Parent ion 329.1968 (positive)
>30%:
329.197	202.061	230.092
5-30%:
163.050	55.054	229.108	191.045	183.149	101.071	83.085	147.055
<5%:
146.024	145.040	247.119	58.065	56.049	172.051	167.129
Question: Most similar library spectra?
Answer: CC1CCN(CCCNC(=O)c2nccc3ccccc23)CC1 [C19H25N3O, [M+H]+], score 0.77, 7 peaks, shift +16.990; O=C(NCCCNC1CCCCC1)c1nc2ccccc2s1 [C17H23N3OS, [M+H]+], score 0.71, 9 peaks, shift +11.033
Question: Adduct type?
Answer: [M+H]+
Question: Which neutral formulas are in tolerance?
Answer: C18H32OS2 (+0.2 ppm), C15H28ClF3N2 (+0.6 ppm), C18H24N4O2 (-1.2 ppm), C13H27F3N4S (-4.0 ppm), C11H29FN6S2 (+4.9 ppm); 17 CHNOPSFCl formulas within 5 ppm
Question: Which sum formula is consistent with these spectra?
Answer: C18H24N4O2
Question: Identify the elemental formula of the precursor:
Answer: C18H25N4O2+
Question: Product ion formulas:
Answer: 230.092 C12H12N3O2+; 202.061 C10H8N3O2+; 55.054 C4H7+
Question: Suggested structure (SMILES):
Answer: O=C(NCCCNC1CCCCC1)c1nc(=O)c2ccccc2[nH]1
Question: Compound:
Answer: N-[3-(cyclohexylamino)propyl]-4-oxo-3,4-dihydroquinazoline-2-carboxamide
Question: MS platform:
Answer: Orbitrap ID-X
Question: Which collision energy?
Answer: merged NCE 20/45/60
